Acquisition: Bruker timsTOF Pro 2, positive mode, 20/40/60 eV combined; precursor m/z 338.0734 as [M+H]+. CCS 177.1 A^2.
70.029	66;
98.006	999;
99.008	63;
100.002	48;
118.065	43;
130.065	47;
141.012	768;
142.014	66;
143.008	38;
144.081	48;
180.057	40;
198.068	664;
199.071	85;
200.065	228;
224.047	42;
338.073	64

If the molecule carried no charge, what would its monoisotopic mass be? 337.0652. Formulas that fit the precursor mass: C10H19ClF3N3S2 (+0.1 ppm), C9H15ClF3N3O5 (+2.6 ppm), C15H16ClN3O2S (+2.8 ppm), C9H18ClF2N3O4S (-4.0 ppm), C13H18ClFNO4P (+4.5 ppm); 96 CHNOPSFCl formulas within 10 ppm. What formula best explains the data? C15H16ClN3O2S. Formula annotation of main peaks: 198.068 C10H13ClNO+, 144.081 C10H10N+, 141.012 C5H5N2OS+, 98.006 C4H4NS+, 70.029 C3H4NO+. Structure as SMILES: O=C(NCc1nccs1)N1CCOC(c2ccccc2Cl)C1. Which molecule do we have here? 2-(2-chlorophenyl)-N-[(1,3-thiazol-2-yl)methyl]morpholine-4-carboxamide.
